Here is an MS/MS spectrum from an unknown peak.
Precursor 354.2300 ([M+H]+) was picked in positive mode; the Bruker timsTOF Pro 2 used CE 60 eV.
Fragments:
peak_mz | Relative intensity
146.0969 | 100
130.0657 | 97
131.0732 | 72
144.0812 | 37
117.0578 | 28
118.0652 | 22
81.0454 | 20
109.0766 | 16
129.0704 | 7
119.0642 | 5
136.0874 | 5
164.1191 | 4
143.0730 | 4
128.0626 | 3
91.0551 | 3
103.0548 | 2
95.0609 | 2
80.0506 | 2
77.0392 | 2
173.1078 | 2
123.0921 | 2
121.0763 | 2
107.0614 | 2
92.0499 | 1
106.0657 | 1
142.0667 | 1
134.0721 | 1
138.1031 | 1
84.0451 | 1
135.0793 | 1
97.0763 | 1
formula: C20H27N5O
smiles: CCn1nccc1C1NC(=O)CCC1NC1CCc2cccnc2CC1
